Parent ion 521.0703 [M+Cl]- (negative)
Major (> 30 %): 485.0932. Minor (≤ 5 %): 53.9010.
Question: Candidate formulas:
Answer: C26H19F4O3P (+0.2 ppm), C20H21F3N4O3S2 (+0.4 ppm), C24H21Cl2FN4O2 (-3.4 ppm), C22H22N4O5S2 (-4.7 ppm), C20H24ClF4O5P (+4.7 ppm); 244 CHNOPSFCl formulas within 5 ppm
Question: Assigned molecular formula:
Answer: C20H21F3N4O3S2
Question: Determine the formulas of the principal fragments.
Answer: 485.0932 C20H20F3N4O3S2-
Question: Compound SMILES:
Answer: COc1cccc(N2CCN(S(=O)(=O)c3cc(-c4cc(C(F)(F)F)[nH]n4)sc3C)CC2)c1
Question: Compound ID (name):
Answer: 1-(3-METHOXYPHENYL)-4-({2-METHYL-5-[5-(TRIFLUOROMETHYL)-1H-PYRAZOL-3-YL]THIOPHEN-3-YL}SULFONYL)PIPERAZINE
Question: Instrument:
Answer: Orbitrap ID-X
Question: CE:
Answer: NCE 15
